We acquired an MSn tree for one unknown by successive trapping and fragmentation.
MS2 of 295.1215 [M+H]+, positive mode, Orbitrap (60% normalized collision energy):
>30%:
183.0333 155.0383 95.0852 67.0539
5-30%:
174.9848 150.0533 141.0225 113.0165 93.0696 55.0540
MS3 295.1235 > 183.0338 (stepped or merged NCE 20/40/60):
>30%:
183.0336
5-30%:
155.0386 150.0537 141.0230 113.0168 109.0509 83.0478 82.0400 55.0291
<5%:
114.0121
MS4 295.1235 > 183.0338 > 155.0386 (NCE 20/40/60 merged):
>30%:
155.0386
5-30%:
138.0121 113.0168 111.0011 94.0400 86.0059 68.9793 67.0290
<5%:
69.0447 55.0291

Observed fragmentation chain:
C13H19N4O2S+ -(C7H12O)-> C6H7N4OS+ -(CO)-> C5H7N4S+
1. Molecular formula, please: C13H18N4O2S
2. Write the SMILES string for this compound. C1CC(O)C(C)CC1Nc1ncc2c(n1)SCC(=O)N2
